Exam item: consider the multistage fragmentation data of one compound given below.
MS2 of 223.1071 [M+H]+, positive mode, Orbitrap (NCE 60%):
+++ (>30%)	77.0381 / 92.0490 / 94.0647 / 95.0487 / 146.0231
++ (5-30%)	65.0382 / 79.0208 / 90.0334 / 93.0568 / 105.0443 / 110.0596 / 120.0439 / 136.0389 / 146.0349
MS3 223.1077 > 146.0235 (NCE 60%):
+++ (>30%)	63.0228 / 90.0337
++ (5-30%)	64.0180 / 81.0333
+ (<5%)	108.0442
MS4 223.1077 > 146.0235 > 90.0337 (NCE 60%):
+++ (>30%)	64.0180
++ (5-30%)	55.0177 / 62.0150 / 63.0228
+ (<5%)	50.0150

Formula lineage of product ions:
C11H15N2O3+ -(C3H11NO)-> C8H4NO2+ -(C2O2)-> C6H4N+
Write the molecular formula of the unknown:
C11H14N2O3
Molecular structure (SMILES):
CC(C)NC(=O)Nc1cccc(C(=O)O)c1
